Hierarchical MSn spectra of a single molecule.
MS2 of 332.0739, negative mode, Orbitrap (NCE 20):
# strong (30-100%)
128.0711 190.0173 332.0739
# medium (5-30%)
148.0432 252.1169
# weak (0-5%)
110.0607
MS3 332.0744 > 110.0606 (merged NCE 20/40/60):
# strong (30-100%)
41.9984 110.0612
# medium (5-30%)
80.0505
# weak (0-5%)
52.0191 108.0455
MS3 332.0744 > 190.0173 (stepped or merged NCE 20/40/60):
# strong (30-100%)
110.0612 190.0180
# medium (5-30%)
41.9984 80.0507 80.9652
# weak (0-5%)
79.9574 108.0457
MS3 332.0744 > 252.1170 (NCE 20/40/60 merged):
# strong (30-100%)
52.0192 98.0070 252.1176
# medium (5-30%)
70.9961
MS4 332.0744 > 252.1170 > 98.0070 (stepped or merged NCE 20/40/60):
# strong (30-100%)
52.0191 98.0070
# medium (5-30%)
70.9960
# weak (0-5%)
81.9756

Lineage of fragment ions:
C12H18N3O4S2- -(C6H10N2O3S2)-> C6H8NO-
C12H18N3O4S2- -(C6H10N2S)-> C6H8NO4S-
Which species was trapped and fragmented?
[M-H]-
Formula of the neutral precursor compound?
C12H19N3O4S2
Inferred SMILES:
Cc1csc(C(C)NS(=O)(=O)N2CCCC(C(=O)O)C2)n1
